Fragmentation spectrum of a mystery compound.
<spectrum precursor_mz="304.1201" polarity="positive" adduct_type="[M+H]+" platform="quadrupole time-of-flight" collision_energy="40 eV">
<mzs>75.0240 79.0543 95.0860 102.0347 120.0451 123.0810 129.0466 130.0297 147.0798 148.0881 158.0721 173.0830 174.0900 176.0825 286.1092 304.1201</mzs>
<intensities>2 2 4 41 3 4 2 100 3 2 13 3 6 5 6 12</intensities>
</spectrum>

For [M+H]+ the neutral molecule weighs 304.1201 - 1.0073 = 303.1128.
Of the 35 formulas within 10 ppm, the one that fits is C17H13N5O (+2.7 ppm, RDBE 14).
Proposed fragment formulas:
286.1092 C17H12N5+, loss of water (H2O)
158.0721 C9H8N3+, loss of C8H6N2O
130.0297 C8H4NO+, loss of C9H10N4
102.0347 C7H4N+, loss of C10H10N4O
Portions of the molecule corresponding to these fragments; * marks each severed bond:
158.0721 *c1cccc(-c2ncn(C)n2)c1
130.0297 *C(=O)c1cccc(C#N)c1
102.0347 *c1cccc(C#N)c1
Confirmed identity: 3-cyano-N-[3-(1-methyl-1H-1,2,4-triazol-3-yl)phenyl]benzamide, C17H13N5O, c1(-c2ncn(C)n2)cccc(NC(=O)c2cccc(C#N)c2)c1
